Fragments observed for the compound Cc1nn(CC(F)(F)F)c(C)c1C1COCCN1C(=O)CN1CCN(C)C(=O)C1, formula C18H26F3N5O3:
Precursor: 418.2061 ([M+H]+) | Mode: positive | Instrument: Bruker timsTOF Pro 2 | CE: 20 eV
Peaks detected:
- 99.0923 2 "C5H11N2+"
- 127.0871 37 "C6H11N2O+"
- 170.1298 9 "C8H16N3O+"
- 198.1245 52
- 240.1342 7 "C11H18N3O3+"
- 390.2105 5 "C17H27F3N5O2+"
- 418.2061 100 "C18H27F3N5O3+"
